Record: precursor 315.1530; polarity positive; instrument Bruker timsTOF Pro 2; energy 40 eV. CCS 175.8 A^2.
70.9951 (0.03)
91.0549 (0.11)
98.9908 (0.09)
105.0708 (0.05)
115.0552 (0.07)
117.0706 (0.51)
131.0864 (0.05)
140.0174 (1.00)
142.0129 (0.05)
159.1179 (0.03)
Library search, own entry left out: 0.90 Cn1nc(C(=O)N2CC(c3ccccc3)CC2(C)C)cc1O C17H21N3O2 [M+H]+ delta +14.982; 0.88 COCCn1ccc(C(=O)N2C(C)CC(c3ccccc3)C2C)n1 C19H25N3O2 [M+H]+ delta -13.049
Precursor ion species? [M+H]+
Molecule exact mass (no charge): 314.1453
Which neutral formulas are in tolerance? C18H22N2OS (+1.4 ppm), C15H20F2N2O3 (+4.9 ppm), C9H22N4O8 (+6.2 ppm), C10H21ClF2N6O (+7.6 ppm); 40 CHNOPSFCl formulas within 10 ppm
Give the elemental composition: C18H22N2OS
Anything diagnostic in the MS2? 91.0549 = benzyl/tropylium
Structure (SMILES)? Cc1nc(C(=O)N2C(C)CC(c3ccccc3)C2C)c(C)s1
